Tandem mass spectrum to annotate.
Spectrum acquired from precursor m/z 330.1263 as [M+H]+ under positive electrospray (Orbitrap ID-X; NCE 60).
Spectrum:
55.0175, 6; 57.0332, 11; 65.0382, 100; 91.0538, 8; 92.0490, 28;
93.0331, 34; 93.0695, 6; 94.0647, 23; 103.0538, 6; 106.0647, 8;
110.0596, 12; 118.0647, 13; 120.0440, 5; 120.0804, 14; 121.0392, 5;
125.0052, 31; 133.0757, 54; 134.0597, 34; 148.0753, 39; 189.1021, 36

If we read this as [M+H]+, the neutral should be 330.1263 - 1.0073 = 329.1190 Da.
29 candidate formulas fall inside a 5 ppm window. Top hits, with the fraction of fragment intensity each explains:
C14H17F2N3O4 +0.9 ppm, 93%
C17H19N3O2S -2.4 ppm, 100%
C17H16FN3O3 +4.4 ppm, 93%
Top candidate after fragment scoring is C17H19N3O2S at -2.4 ppm with RDBE 10.
Product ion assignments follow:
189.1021 C11H13N2O+, loss of C6H7NOS
148.0753 C9H10NO+, loss of C8H10N2OS
134.0597 C8H8NO+, loss of C9H12N2OS
133.0757 C8H9N2+, loss of C9H11NO2S
125.0052 C6H5OS+, loss of C11H15N3O
The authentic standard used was N-{4-[(1E)-1-{2-[(5-methylthiophen-2-yl)carbonyl]hydrazinylidene}ethyl]phenyl}propanamide, C17H19N3O2S, SMILES O=C(NN=C(C)c1ccc(NC(=O)CC)cc1)c1ccc(C)s1.
